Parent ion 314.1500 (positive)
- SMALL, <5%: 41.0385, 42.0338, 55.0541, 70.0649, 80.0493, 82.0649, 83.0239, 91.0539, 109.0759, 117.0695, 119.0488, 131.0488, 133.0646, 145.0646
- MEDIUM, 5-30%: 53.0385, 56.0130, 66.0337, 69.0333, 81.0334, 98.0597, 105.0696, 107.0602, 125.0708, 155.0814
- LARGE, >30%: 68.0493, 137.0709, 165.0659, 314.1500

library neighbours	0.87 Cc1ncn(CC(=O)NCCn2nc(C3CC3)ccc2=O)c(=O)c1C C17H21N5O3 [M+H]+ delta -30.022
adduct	[M+H]+
neutral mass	313.1426
formula	C17H19N3O3
precursor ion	C17H20N3O3+
fragments	165.0659 C8H9N2O2+; 137.0709 C7H9N2O+; 125.0708 C6H9N2O+; 69.0333 C4H5O+; 68.0493 C4H6N+
smiles	Cc1ncn(CC(=O)NCC2COc3ccccc32)c(=O)c1C
instrument	Orbitrap ID-X, MSn scans merged into one pseudo-MS2
collision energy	merged NCE 20/30/40/60
